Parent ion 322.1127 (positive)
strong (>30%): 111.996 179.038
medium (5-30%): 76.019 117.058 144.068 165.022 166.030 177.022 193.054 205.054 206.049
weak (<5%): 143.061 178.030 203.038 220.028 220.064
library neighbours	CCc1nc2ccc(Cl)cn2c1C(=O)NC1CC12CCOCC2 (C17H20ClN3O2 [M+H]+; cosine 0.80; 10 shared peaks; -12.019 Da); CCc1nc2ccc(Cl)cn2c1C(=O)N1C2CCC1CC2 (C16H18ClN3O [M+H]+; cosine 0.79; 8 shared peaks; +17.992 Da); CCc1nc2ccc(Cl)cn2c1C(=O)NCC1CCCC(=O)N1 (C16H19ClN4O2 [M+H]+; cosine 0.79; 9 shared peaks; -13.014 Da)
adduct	[M+H]+
formula	C16H17ClFN3O
fragments	220.028 C10H7ClN3O+; 144.068 C9H8N2+; 143.061 C9H7N2+
rdbe	9
smiles	CCc1nc2ccc(Cl)cn2c1C(=O)N1CC2C(CF)C2C1
instrument	Bruker timsTOF Pro 2
collision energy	60 eV
ccs	174.5
